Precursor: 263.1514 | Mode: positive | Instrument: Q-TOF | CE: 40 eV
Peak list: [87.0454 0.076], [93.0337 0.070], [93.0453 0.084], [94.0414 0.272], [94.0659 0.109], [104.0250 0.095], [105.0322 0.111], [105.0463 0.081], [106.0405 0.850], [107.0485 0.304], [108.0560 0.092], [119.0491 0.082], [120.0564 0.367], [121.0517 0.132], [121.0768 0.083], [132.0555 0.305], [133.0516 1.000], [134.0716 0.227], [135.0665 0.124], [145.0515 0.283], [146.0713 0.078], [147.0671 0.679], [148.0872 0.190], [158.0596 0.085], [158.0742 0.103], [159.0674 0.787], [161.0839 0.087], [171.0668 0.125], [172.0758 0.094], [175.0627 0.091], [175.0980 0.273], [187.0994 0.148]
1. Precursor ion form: [M+H]+
2. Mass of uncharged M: 262.1430
3. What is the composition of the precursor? C13H19N4O2+
4. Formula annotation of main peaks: 159.0674 C8H7N4+; 133.0516 C6H5N4+; 106.0405 C5H4N3+
5. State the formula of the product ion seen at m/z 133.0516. C6H5N4+
6. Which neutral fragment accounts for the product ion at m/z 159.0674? C5H12O2
7. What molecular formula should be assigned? C13H18N4O2
8. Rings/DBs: 7
9. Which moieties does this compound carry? methoxy, aniline nitrogen, nitrile, morpholine
10. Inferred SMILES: COCC1CN(c2cnc(C#N)cn2)CC(C)(C)O1
11. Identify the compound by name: 5-[6-(methoxymethyl)-2,2-dimethylmorpholin-4-yl]pyrazine-2-carbonitrile
